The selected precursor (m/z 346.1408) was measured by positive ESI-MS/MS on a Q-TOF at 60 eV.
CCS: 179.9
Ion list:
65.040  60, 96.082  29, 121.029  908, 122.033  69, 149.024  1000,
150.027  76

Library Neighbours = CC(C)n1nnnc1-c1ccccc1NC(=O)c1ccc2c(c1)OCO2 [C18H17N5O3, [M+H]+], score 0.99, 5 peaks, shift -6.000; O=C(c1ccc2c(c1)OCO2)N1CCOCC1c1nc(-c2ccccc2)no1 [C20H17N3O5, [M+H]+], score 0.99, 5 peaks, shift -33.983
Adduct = [M+H]+
Candidate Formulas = C17H19N3O5 (+3.1 ppm), C17H28ClNS2 (-4.8 ppm), C11H28N3O3PS2 (+7.4 ppm); 61 CHNOPSFCl formulas within 10 ppm
Formula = C17H19N3O5
Fragments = 149.024 C8H5O3+, 121.029 C7H5O2+, 65.040 C5H5+
Smiles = Cc1noc(CC2(O)CCCN(C(=O)c3ccc4c(c3)OCO4)C2)n1
Name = 1-(1,3-dioxaindane-5-carbonyl)-3-[(3-methyl-1,2,4-oxadiazol-5-yl)methyl]piperidin-3-ol
